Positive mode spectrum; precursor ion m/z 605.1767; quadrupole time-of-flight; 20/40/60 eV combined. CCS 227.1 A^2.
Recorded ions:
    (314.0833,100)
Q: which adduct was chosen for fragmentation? [2M+Na]+
Molecular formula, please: C10H12F3N5O2
Proposed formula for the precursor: C20H24F6N10NaO4+
